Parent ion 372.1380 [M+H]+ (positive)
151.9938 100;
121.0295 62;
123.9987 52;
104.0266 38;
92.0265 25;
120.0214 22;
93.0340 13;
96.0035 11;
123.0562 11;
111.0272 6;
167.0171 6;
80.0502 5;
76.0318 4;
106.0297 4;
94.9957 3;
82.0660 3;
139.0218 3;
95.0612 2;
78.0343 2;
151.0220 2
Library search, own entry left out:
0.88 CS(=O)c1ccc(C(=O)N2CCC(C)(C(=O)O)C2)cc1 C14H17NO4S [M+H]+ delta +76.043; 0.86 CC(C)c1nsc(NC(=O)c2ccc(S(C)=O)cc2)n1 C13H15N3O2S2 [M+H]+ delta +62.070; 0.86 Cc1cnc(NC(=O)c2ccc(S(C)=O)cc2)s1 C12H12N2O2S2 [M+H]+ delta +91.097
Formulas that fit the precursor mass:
C19H21N3O3S (+1.0 ppm), C18H23ClFNO4 (+2.0 ppm), C15H17N9OS (+8.2 ppm); 92 CHNOPSFCl formulas within 10 ppm
Neutral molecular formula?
C19H21N3O3S
What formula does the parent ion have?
C19H22N3O3S+
Name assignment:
N-[1-(4-methanesulfinylbenzoyl)piperidin-4-yl]pyridine-4-carboxamide
Structure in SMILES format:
CS(=O)c1ccc(C(=O)N2CCC(NC(=O)c3ccncc3)CC2)cc1
MS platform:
Bruker timsTOF Pro 2
CE:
60 eV
Collision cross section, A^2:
176.7
